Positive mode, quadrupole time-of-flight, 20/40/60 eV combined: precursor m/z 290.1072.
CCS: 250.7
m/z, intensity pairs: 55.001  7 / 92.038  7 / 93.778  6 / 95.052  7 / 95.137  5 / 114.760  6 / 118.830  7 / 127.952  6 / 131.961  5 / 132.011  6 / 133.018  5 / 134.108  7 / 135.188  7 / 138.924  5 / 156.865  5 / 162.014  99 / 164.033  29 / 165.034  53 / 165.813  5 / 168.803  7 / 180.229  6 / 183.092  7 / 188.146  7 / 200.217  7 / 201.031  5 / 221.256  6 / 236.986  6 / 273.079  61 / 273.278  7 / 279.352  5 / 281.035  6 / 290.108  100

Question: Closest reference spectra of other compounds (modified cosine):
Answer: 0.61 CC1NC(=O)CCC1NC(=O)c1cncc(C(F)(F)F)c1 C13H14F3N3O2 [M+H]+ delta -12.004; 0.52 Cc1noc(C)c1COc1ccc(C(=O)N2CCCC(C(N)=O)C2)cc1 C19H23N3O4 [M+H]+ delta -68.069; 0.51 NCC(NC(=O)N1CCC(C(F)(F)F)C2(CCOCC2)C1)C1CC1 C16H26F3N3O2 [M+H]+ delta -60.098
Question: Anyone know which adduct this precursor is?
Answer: [M+H]+
Question: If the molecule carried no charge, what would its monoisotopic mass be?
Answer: 289.0997
Question: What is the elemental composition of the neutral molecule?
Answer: C13H15N5OS
Question: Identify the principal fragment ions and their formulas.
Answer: 273.079 C13H13N4OS+, 92.038 C5H4N2+
Question: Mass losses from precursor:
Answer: H3N (ammonia) to 273.079
Question: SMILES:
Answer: NCC1CCCN1C(=O)c1cnc(-c2ncccn2)s1
